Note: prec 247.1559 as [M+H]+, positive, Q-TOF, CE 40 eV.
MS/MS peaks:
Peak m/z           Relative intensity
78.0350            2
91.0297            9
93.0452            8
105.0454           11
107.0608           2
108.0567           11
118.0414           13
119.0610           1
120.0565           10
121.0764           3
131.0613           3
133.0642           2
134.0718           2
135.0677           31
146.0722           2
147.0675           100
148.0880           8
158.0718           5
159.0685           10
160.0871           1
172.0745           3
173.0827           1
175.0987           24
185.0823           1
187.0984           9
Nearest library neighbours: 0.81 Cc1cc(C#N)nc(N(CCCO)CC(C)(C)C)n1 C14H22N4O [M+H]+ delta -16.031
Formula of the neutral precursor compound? C13H18N4O
double_bond_equivalents: 7
Write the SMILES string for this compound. Cc1cc(C#N)nc(N(CCCCO)C2CC2)n1
